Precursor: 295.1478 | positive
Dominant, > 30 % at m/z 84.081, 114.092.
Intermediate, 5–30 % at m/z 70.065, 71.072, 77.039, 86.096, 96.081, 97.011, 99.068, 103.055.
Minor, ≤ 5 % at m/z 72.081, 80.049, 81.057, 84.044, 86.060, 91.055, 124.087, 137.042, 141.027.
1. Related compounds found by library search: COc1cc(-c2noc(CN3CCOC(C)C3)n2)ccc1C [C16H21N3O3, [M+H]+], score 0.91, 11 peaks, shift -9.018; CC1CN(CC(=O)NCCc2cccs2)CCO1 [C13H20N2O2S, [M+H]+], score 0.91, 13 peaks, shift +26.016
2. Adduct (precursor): [M+H]+
3. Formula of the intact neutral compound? C15H22N2O2S
4. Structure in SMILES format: CC1CN(CC(=O)N2CCCC2c2cccs2)CCO1
5. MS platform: Bruker timsTOF Pro 2
6. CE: 60 eV
7. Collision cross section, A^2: 167.0
